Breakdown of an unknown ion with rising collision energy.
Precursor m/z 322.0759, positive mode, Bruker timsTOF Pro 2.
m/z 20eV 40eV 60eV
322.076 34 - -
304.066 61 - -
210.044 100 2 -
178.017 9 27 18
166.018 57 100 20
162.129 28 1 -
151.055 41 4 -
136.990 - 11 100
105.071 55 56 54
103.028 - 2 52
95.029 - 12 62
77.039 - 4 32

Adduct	[M+H]+
Fragments	304.066 C15H12ClFN3O+; 136.990 C6H2ClN2+; 103.028 C6H3N2+; 95.029 C6H4F+; 77.039 C6H5+
Formula	C15H13ClFN3O2
Smiles	O(CC(O)CNc1ncc(C#N)cc1Cl)c1ccc(F)cc1
